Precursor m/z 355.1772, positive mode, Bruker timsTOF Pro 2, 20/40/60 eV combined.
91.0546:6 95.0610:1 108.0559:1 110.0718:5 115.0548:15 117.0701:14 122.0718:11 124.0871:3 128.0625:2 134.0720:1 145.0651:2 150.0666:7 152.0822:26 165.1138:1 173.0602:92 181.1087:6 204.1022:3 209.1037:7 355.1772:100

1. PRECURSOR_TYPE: [M+H]+
2. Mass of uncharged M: 354.1692
3. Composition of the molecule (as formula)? C19H22N4O3
4. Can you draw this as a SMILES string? c1(C(=O)N(C)CC2OCCC2c2ncn[nH]2)oc2c(C)cccc2c1C
